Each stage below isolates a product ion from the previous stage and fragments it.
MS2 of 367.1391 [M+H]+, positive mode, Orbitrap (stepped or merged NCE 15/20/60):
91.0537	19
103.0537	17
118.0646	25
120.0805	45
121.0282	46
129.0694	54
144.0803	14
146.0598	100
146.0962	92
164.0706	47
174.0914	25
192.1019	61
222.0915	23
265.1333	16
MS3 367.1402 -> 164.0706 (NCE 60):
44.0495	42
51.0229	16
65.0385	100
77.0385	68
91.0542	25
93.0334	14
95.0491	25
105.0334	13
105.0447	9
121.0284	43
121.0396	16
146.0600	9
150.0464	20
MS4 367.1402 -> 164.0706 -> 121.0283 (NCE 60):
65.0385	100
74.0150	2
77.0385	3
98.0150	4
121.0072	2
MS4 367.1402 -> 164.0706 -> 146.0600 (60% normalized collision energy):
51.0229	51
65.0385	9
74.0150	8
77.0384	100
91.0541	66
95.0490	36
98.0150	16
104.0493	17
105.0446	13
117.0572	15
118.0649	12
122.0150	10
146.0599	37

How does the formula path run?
C19H19N4O4+ -(C10H9N3O2)-> C9H10NO2+ -(C2H5N)-> C7H5O2+
C19H19N4O4+ -(C10H9N3O2)-> C9H10NO2+ -(H2O)-> C9H8NO+
FORMULA	C19H18N4O4
SMILES	CC(C(=O)NC(Cc1ccccc1)C(=O)O)n1nnc2ccccc2c1=O
